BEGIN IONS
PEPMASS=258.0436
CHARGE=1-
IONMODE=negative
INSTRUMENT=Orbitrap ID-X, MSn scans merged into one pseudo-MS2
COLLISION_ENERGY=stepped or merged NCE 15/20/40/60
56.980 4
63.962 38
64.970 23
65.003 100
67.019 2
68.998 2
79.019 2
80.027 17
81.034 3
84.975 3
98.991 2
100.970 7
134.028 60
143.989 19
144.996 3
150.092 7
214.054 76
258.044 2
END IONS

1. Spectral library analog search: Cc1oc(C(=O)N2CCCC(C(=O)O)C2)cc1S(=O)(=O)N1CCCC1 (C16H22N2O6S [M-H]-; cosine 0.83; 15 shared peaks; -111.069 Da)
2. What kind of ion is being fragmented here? [M-H]-
3. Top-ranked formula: C10H13NO5S
4. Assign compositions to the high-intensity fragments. 214.054 C9H12NO3S-; 134.028 C4H8NO2S-; 65.003 C4HO-; 64.970 HO2S-; 63.962 O2S-
5. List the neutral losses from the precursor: CO2 (carbon dioxide) to 214.054
6. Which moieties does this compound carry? carboxylic acid, sulfonamide, pyrrolidine, furan
7. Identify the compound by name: 5-methyl-4-(pyrrolidine-1-sulfonyl)furan-2-carboxylic acid
8. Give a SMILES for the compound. Cc1oc(C(=O)O)cc1S(=O)(=O)N1CCCC1
